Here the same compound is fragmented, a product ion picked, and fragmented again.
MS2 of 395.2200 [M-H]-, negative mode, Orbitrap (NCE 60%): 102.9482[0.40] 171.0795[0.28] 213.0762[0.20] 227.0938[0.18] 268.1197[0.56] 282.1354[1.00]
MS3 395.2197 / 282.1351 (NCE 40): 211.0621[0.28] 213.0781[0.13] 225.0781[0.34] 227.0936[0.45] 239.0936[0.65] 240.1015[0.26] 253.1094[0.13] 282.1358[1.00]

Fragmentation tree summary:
C21H27N6O2-, minus C6H11NO gives C15H16N5O-
Q: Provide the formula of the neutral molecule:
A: C21H28N6O2
Q: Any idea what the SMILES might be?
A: CNc1ncnc2cc(C(=O)N3CCN(CC(=O)N4CCCCC4)CC3)ccc12
